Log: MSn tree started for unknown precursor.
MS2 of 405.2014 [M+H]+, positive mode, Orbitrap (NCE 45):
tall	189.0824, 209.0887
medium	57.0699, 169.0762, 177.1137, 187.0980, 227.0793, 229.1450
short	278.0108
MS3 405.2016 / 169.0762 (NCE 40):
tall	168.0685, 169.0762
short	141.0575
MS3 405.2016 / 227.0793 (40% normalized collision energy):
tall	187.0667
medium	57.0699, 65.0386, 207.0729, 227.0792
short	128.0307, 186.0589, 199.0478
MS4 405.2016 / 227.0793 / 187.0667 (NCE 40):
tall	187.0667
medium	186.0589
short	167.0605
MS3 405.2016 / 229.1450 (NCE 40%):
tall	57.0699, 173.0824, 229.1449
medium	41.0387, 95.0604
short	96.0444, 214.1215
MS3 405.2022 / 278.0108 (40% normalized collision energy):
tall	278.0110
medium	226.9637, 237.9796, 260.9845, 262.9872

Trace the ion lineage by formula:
C20H24F3N6+, minus C9H14N4 gives C11H10F3N2+, minus F2H2 gives C11H8FN2+
C20H24F3N6+, minus C7H7F3N2 gives C13H17N4+
formula	C20H23F3N6
smiles	CC(C)(C)c1ccc2nnc(C3CCN(c4ncccc4C(F)(F)F)CC3)n2n1
name	2-(4-{6-tert-butyl-[1,2,4]triazolo[4,3-b]pyridazin-3-yl}piperidin-1-yl)-3-(trifluoromethyl)pyridine
